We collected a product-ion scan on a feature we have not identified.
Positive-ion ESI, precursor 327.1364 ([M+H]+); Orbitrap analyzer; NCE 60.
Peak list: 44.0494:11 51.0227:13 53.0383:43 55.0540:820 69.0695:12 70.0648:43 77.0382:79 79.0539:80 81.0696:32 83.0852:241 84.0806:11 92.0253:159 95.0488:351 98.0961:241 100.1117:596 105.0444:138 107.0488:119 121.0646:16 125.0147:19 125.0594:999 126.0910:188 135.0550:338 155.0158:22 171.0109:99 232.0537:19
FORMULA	C15H22N2O4S
SMILES	COc1cccc(S(=O)(=O)NCC(=O)N2CCCCCC2)c1
